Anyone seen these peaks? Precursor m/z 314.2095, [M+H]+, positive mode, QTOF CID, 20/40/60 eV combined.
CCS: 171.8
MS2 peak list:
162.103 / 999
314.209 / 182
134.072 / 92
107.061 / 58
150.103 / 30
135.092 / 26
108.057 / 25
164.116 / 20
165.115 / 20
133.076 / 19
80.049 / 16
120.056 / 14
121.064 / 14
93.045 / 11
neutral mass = 313.2015
fragments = 162.103 C9H12N3+; 150.103 C8H12N3+; 134.072 C7H8N3+; 107.061 C6H7N2+
formula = C16H23N7
rdbe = 9
smiles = Cc1nc2n(n1)CC(NCc1cnc(N3CCCC3)nc1)CC2
